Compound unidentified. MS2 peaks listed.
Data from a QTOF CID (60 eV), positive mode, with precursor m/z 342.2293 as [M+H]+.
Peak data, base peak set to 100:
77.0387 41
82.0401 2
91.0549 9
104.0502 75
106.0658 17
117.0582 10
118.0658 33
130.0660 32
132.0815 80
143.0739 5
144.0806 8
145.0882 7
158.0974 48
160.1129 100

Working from [M+H]+: M = 342.2293 - 1.0073 = 341.2220 Da.
My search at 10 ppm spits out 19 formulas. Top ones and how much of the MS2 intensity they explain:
C19H27N5O +1.4 ppm, 97%
C16H28FN5O2 -2.0 ppm, 80%
C17H32N3O2P -3.5 ppm, 80%
Scoring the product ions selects C19H27N5O (mass error +1.4 ppm, RDBE 9).
Breaking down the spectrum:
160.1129 C11H14N+, loss of C8H14N4O
158.0974 C11H12N+, loss of C8H16N4O
132.0815 C9H10N+, loss of C10H18N4O
130.0660 C9H8N+, loss of C10H20N4O
118.0658 C8H8N+, loss of C11H20N4O
117.0582 C8H7N+, loss of C11H21N4O
106.0658 C7H8N+, loss of C12H20N4O
104.0502 C7H6N+, loss of C12H22N4O
77.0387 C6H5+, loss of C13H23N5O; phenyl
Substructures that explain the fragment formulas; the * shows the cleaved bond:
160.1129 *C1CCCN(c2ccccc2)C1
158.0974 *C1CCCN(c2ccccc2)C1
77.0387 *c1ccccc1
Record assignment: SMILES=C1CCC(N(C)C(=O)Nc2cnn(C(C)C)c2)CN1c1ccccc1; formula=C19H27N5O
